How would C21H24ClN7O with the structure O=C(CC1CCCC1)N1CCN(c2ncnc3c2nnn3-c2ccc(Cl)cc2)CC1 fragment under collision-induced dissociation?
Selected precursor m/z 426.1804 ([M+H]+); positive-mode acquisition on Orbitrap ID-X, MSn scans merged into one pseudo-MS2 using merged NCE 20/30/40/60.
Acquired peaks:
44.0494 10 C2H6N+
55.0539 43 C4H7+
70.0649 9 C4H8N+
83.0850 41 C6H11+
111.0799 8 C7H11O+
167.0479 4
202.0165 8
204.0322 5
209.0821 6
210.0900 5
218.0479 6
245.0587 54
273.0649 16 C12H10ClN6+
288.1010 50
316.1071 100 C14H15ClN7+
426.1804 39 C21H25ClN7O+
